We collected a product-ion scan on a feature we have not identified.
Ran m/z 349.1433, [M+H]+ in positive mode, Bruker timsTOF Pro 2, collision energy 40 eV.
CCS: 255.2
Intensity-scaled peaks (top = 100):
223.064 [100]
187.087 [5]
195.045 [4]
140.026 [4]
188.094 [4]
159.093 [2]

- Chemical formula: C17H21ClN4O2
- Write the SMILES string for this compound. CC(C)Cc1noc(CNc2cc(N3CCCC3=O)ccc2Cl)n1
